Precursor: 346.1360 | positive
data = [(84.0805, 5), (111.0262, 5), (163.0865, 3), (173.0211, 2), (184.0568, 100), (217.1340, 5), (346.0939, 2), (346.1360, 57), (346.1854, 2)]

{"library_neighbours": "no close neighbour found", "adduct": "[M+H]+", "neutral_mass": "345.1289", "formula": "C18H17F2N3O2", "fragments": "184.0568 C9H8F2NO+, 163.0865 C9H11N2O+", "rdbe": "11", "smiles": "Cc1nn(CCNC(=O)c2c(F)cccc2F)c(C)c1-c1ccco1", "instrument": "Orbitrap ID-X", "collision_energy": "NCE 20%"}
